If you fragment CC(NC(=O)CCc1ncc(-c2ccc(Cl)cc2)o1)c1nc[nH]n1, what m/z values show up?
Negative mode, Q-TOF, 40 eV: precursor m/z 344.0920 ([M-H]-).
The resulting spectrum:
94.041	344	C4H4N3-
111.067	157	C4H7N4-
154.006	35
164.997	163
167.076	131
206.040	120	C11H9ClNO-
221.050	148	C11H10ClN2O-
249.044	999	C12H10ClN2O2-
